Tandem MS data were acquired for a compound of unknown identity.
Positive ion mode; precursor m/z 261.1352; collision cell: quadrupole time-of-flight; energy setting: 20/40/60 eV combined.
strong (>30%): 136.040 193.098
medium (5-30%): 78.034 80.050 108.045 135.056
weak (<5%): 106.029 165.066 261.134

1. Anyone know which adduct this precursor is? [M+H]+
2. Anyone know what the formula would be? C13H16N4O2
3. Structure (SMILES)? c1cncn1CCCNC(=O)c1cccnc1OC
4. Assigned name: N-[3-(1H-imidazol-1-yl)propyl]-2-methoxypyridine-3-carboxamide
